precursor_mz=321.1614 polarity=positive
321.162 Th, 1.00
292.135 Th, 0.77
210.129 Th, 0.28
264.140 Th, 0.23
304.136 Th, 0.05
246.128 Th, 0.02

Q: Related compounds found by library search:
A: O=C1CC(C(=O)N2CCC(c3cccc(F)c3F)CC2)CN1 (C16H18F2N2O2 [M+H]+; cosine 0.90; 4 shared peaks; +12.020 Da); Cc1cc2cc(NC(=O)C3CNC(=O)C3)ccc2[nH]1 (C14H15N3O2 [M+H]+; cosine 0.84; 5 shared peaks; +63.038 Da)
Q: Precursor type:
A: [M+H]+
Q: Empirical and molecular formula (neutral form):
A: C17H21FN2O3
Q: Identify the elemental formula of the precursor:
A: C17H22FN2O3+
Q: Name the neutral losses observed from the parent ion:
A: H3N (ammonia) to 304.136
Q: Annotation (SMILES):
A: COc1cccc(C2CCN(C(=O)C3CNC(=O)C3)CC2)c1F
Q: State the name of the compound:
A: 4-[4-(2-fluoro-3-methoxyphenyl)piperidine-1-carbonyl]pyrrolidin-2-one
Q: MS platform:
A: Bruker timsTOF Pro 2
Q: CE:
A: 20 eV
Q: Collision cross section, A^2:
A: 172.9
